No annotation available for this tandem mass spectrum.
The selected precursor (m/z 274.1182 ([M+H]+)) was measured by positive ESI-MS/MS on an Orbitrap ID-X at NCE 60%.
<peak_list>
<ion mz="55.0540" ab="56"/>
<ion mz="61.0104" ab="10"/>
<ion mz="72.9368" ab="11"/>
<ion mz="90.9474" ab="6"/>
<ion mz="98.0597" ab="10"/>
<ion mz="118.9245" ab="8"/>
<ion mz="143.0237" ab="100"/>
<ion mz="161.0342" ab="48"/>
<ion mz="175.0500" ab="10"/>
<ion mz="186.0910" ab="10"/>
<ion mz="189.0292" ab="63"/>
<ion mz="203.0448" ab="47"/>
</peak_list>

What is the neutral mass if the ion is [M+H]+? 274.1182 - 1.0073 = 273.1109 Da.
Within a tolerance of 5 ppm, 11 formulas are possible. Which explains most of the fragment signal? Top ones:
C12H17F2N3S -0.7 ppm, 46%
C14H15N3O3 -1.5 ppm, 91%
C9H16ClN7O +1.6 ppm, 20%
C8H16N7O2P +2.2 ppm, 23%
C6H17ClFN7O2 -2.6 ppm, 49%
Consensus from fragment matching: C14H15N3O3 (-1.5 ppm error, RDBE 9).
Key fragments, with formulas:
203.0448 C10H7N2O3+, loss of pyrrolidine (C4H9N)
189.0292 C9H5N2O3+, loss of C5H11N
161.0342 C8H5N2O2+, loss of C6H11NO
143.0237 C8H3N2O+, loss of C6H13NO2
55.0540 C4H7+, loss of C10H9N3O3
Substructures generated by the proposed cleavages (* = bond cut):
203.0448 *C(=O)c1ccc2[nH]nc(C(=O)OC)c2c1
189.0292 *OC(=O)c1n[nH]c2ccc(C(*)=O)cc12
161.0342 *OC(=O)c1n[nH]c2ccc(*)cc12
55.0540 *CCCC*
The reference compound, COC(=O)c1n[nH]c2ccc(C(=O)N3CCCC3)cc12, has the formula C14H15N3O3.
